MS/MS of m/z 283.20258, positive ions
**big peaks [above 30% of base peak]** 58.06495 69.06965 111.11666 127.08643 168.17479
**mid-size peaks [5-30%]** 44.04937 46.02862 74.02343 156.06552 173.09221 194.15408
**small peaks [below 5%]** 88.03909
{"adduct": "[M+H]+", "candidate_formulas": "C12H27FN2O4 (-0.6 ppm), C8H26N8OS (+1.0 ppm), C15H26N2O3 (+3.4 ppm), C13H28F2N2S (+4.2 ppm)", "formula": "C15H26N2O3", "smiles": "CCC1CCC(N(C(=O)CC(N)C(=O)O)C2CC2)CC1", "instrument": "Orbitrap ID-X", "collision_energy": "NCE 30%"}
